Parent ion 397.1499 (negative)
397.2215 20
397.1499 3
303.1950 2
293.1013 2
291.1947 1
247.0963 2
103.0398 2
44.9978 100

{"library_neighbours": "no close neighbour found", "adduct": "[M+HCOO]-", "neutral_mass": "352.1522", "candidate_formulas": "C18H24O7 (-1.4 ppm), C16H30Cl2N2S (+2.9 ppm), C14H26ClFN4OS (+4.9 ppm); 30 CHNOPSFCl formulas within 5 ppm", "formula": "C18H24O7", "fragments": "44.9978 CHO2-", "class": "Organoheterocyclic compounds > Naphthofurans", "smiles": "C=C1C(=O)OC2C1C(OC(=O)C(C)CO)CC1(C)C(O)CCC(=O)C21", "instrument": "Orbitrap ID-X", "collision_energy": "NCE 20"}
